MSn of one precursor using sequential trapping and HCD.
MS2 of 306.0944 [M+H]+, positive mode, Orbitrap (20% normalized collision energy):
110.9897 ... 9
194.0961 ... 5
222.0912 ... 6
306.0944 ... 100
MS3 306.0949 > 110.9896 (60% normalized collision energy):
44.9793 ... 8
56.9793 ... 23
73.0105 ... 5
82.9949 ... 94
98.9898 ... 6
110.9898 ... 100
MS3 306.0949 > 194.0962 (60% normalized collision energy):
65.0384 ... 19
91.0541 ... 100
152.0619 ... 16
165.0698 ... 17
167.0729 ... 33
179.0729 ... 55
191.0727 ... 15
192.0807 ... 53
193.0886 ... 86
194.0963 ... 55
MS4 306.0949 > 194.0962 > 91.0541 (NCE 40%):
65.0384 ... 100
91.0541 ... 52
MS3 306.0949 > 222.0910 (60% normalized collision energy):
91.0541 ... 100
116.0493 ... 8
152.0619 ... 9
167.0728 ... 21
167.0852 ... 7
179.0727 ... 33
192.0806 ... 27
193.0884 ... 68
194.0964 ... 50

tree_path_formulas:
C19H16NOS+ -(C14H13N)-> C5H3OS+
C19H16NOS+ -(C5H4OS)-> C14H12N+ -(C7H5N)-> C7H7+
C19H16NOS+ -(C4H4S)-> C15H12NO+
formula	C19H15NOS
smiles	O=C(c1cccs1)N1c2ccccc2CCc2ccccc21
name	5-(2-Thienylcarbonyl)-10,11-dihydro-5H-dibenzo[b,f]azepine
